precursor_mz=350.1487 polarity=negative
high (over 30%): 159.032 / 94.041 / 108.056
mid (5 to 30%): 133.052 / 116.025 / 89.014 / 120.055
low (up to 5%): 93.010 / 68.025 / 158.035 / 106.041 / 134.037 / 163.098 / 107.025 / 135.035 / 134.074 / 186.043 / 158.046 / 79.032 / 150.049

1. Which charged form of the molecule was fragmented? [M-H]-
2. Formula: C16H17N9O
3. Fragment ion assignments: 159.032 C7H3N4O-; 133.052 C6H5N4-; 116.025 C6H2N3-; 108.056 C5H6N3-; 94.041 C4H4N3-
4. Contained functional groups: urea; pyridine; piperazine
5. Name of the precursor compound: 4-(pyrazin-2-yl)-N-[2-(1H-1,2,4-triazol-1-yl)pyridin-3-yl]piperazine-1-carboxamide
6. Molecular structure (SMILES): O=C(Nc1cccnc1-n1cncn1)N1CCN(c2cnccn2)CC1
7. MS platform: Bruker timsTOF Pro 2
8. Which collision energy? 60 eV
9. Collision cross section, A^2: 185.0
